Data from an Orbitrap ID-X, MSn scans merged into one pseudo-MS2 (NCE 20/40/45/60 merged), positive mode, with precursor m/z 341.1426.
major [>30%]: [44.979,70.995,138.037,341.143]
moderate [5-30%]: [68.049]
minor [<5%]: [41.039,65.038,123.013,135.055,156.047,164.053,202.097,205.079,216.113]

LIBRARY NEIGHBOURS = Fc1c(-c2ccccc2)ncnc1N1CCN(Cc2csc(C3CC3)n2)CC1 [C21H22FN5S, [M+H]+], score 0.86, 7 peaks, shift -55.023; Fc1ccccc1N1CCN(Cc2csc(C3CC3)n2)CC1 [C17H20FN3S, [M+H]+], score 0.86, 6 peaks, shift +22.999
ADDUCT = [M+H]+
NEUTRAL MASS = 340.1358
FORMULA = C18H20N4OS
FRAGMENTS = 216.113 C12H14N3O+, 138.037 C7H8NS+, 135.055 C7H7N2O+, 68.049 C4H6N+
SMILES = c1ccc2oc(N3CCN(Cc4csc(C5CC5)n4)CC3)nc2c1
